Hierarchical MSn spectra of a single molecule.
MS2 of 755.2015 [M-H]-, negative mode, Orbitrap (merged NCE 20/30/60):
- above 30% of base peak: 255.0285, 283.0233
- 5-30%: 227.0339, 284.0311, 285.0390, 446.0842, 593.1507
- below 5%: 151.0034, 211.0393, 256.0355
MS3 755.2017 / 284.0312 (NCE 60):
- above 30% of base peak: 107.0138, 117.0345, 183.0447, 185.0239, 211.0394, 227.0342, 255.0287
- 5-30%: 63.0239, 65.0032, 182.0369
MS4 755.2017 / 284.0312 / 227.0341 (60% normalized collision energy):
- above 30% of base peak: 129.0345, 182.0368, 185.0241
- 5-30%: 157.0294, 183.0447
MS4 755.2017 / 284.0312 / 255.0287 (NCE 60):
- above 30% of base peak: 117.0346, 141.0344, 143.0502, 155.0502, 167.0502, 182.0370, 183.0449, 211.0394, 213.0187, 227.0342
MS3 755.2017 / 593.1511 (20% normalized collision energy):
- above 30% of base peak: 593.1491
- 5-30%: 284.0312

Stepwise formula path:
C33H39O20-, minus C18H31O14 gives C15H8O6-, minus CHO gives C14H7O5-
C33H39O20-, minus C6H10O5 gives C27H29O15-
- State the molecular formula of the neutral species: C33H40O20
- Enter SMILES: CC1OC(OC2C(Oc3c(-c4ccc(O)cc4)oc4cc(OC5OC(CO)C(O)C(O)C5O)cc(O)c4c3=O)OC(CO)C(O)C2O)C(O)C(O)C1O
- State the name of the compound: Kaempferol 3-O-neohesperidoside 7-O-glucoside
- Where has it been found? Blackstonia perfoliata, Allium ursinum and 1 more
